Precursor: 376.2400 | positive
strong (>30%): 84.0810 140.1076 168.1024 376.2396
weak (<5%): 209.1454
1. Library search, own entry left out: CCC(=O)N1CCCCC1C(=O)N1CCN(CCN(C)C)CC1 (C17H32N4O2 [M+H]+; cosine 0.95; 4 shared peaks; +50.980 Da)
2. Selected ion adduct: [M+H]+
3. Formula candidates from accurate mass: C21H30FN3O2 (+1.4 ppm), C20H35ClFNO2 (-3.5 ppm), C18H34FN3O2S (-7.6 ppm), C26H30FN (-9.3 ppm); 31 CHNOPSFCl formulas within 10 ppm
4. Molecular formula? C21H30FN3O2
5. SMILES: CCC(=O)N1CCCCC1C(=O)N1CCCN(Cc2ccc(F)cc2)CC1
6. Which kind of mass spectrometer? Bruker timsTOF Pro 2
7. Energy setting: stepped 20/40/60 eV
8. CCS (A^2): 186.0
